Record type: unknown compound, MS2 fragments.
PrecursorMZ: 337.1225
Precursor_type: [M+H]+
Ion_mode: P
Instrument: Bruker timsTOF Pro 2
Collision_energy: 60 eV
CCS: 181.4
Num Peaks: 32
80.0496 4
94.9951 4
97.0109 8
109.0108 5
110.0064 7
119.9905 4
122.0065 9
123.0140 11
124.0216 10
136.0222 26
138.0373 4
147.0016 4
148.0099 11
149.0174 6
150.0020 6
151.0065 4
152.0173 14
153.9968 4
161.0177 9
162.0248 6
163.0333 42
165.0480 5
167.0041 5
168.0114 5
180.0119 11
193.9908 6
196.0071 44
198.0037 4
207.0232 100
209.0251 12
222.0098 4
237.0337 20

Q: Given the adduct [M+H]+, what is the neutral mass? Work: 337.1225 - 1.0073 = 336.1152 Da.
Searched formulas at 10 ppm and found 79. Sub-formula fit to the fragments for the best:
C14H14F2N6O2 +1.8 ppm, 59%
C10H19F3N2O7 +2.3 ppm, 70%
C16H20N2O4S +2.5 ppm, 96%
C16H20N2O4S (+2.5 ppm, RDBE 8) gives the best fit to the product ions.
Explaining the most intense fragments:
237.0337 C10H9N2O3S+, loss of C6H12O
207.0232 C9H7N2O2S+, loss of C7H14O2
163.0333 C8H7N2S+, loss of C8H14O4
162.0248 C8H6N2S+, loss of C8H15O4
161.0177 C8H5N2S+, loss of C8H16O4
149.0174 C7H5N2S+, loss of C9H16O4
148.0099 C7H4N2S+, loss of C9H17O4
Conclusion: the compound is COCc1nc(OC)c2c(C)c(C(=O)OC3CCCC3)sc2n1, formula C16H20N2O4S.
